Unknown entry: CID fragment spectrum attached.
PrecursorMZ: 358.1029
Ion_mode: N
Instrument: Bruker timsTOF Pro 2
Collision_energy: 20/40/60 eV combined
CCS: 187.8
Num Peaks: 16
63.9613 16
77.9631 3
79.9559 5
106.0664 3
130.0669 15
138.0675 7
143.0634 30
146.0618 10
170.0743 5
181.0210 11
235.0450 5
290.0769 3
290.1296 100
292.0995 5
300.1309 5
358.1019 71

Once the [M-H]- adduct is accounted for, M = 358.1029 + 1.0073 = 359.1102 Da.
formula_candidates=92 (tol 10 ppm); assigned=C18H18FN3O2S; error=-0.6 ppm; rdbe=11
Breaking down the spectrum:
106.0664 C7H8N-, loss of C11H9FN2O2S
63.9613 O2S-, loss of C18H17FN3
Fragment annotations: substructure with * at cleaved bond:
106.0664 *NCc1ccccc1*
Identified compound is 1-(2-fluoro-4-methylphenyl)-N-{[2-(1H-imidazol-1-yl)phenyl]methyl}methanesulfonamide; C18H18FN3O2S; Cc1ccc(CS(=O)(=O)NCc2ccccc2-n2ccnc2)c(F)c1
